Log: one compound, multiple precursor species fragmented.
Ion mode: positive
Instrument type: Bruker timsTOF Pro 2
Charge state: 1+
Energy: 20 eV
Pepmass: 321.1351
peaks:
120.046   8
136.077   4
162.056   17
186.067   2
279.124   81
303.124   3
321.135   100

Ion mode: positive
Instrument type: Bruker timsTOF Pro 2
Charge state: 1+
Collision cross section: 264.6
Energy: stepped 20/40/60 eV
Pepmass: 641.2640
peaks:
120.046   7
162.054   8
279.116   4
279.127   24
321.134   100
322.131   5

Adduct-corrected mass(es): 320.1278 from 321.1351 as [M+H]+; 320.1284 from 641.2640 as [2M+H]+.
Q: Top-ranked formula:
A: C18H16N4O2
Q: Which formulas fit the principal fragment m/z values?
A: from the [M+H]+ precursor, 303.124 C18H15N4O+, 279.124 C16H15N4O+, 162.056 C9H8NO2+, 136.077 C8H10NO+, 120.046 C7H6NO+
Q: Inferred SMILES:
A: CC(=O)Nc1ccc(C(=O)Nc2ccc(-c3cc[nH]n3)cc2)cc1
